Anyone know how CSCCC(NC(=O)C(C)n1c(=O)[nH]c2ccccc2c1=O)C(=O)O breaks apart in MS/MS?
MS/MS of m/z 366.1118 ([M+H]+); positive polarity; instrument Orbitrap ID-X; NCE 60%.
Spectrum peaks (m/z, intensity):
mz,intensity,formula
56.0492,52,C3H6N+
61.0104,26,C2H5S+
104.0525,24,C4H10NS+
145.0395,23,C8H5N2O+
146.0235,999,C8H4NO2+
189.0659,322,C10H9N2O2+
